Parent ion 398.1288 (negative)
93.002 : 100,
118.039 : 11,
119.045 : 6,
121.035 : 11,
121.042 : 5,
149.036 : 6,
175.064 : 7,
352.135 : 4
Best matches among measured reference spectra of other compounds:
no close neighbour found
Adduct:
[M-H]-
Mass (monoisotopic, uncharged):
399.1365
What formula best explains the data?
C19H21N5O3S
Precursor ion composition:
C19H20N5O3S-
Major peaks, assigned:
175.064 C8H7N4O-; 118.039 C6H4N3-; 93.002 C2H5O2S-
Candidate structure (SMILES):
CCS(=O)(=O)N1Cc2ccccc2CC1C(=O)NCc1nnc2ccccn12
Instrument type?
Bruker timsTOF Pro 2
Collision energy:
40 eV
CCS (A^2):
196.9
